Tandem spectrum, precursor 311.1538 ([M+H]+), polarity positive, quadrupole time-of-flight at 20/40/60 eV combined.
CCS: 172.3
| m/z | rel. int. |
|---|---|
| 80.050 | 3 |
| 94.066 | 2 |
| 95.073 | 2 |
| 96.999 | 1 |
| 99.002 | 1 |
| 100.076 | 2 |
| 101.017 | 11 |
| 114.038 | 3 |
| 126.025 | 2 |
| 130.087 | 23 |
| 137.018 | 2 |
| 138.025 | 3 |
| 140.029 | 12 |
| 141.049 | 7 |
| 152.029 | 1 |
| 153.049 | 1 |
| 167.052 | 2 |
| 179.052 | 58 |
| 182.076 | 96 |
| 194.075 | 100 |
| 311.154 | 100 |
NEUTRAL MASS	310.1463
PRECURSOR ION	C14H23N4O2S+
FRAGMENTS	194.075 C9H12N3S+; 182.076 C8H12N3S+; 140.029 C5H6N3S+; 130.087 C6H12NO2+; 80.050 C5H6N+
DIAGNOSTIC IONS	100.076 = methylene-morpholinium
FORMULA	C14H22N4O2S
RDBE	6
GROUPS	alcohol, tertiary amine, morpholine, imidazole
SMILES	Cc1nn2c(CN3CCOCC3CO)c(C(C)C)nc2s1
NAME	[(3R)-4-{[2-methyl-6-(propan-2-yl)imidazo[2,1-b][1,3,4]thiadiazol-5-yl]methyl}morpholin-3-yl]methanol
